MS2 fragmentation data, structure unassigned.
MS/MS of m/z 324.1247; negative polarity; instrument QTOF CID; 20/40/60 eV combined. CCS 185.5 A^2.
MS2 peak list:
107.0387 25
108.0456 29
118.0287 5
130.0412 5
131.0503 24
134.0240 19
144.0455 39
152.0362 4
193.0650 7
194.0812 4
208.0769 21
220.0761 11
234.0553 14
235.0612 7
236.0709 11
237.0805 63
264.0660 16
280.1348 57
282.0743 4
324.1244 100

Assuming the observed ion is [M-H]-, M is 324.1247 + 1.0073 = 325.1320 Da.
Accurate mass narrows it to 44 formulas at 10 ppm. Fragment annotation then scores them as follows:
C12H19N7O2S -0.4 ppm, 95%
C19H19NO4 +1.7 ppm, 100%
C13H20N5O3P +4.9 ppm, 98%
C12H16FN7O3 +6.5 ppm, 100%
Rather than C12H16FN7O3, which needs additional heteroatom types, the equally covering C19H19NO4 is selected (+1.7 ppm, RDBE 11).
Reading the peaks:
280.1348 C18H18NO2-, loss of carbon dioxide (CO2)
237.0805 C15H11NO2-, loss of C4H7O2
208.0769 C14H10NO-, loss of C5H8O3
144.0455 C9H6NO-, loss of C10H12O3
131.0503 C9H7O-, loss of C10H11NO3
108.0456 C6H6NO-, loss of C13H12O3
107.0387 C6H5NO-, loss of C13H13O3
The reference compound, CC(C)Oc1ccc(C(=O)O)cc1NC(=O)C1Cc2ccccc21, has the formula C19H19NO4.
